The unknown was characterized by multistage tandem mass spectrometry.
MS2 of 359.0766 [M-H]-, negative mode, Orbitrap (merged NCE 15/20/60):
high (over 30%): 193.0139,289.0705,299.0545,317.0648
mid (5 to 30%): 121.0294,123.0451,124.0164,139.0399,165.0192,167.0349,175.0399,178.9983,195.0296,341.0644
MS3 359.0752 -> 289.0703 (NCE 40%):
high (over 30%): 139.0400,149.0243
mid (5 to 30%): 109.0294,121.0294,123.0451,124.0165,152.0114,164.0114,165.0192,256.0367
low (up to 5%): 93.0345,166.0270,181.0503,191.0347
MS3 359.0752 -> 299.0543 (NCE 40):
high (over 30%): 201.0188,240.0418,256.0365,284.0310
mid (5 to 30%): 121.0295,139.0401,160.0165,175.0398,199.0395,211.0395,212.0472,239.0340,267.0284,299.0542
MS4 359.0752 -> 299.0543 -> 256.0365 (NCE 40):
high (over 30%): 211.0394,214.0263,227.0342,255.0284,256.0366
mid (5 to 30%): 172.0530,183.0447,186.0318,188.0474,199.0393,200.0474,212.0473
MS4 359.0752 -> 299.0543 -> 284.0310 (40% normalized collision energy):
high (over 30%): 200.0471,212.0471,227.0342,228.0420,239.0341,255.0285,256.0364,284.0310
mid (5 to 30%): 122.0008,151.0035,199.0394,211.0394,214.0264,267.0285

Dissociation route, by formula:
C18H15O8- -(C3H2O2)-> C15H13O6-
C18H15O8- -(C2H4O2)-> C16H11O6- -(C2H3O)-> C14H8O5-
C18H15O8- -(C2H4O2)-> C16H11O6- -(CH3)-> C15H8O6-
Anyone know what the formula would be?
C18H16O8
Inferred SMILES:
COc1cc(O)c2c(c1)OC(c1ccc(O)c(O)c1)C(OC(C)=O)C2=O
Which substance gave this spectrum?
3-O-acetylpadmatin
